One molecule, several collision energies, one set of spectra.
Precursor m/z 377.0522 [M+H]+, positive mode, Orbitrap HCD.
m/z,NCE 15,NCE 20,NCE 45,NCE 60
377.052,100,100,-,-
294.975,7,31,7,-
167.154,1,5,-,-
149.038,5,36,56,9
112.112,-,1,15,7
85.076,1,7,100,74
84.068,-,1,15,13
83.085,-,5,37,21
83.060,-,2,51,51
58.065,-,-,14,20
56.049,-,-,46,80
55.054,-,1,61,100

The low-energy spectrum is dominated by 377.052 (C14H22BrN2O3S+), the high-energy spectrum by 55.054 (C4H7+).
FRAGMENTS	294.975 C8H12BrN2O3S+; 149.038 C4H9N2O2S+; 112.112 C7H14N+; 85.076 C4H9N2+; 84.068 C4H8N2+; 83.085 C6H11+; 83.060 C4H7N2+; 58.065 C3H8N+
FORMULA	C14H21BrN2O3S
SMILES	O=S(=O)(c1ccc(Br)o1)N1CCN(C2CCCCC2)CC1
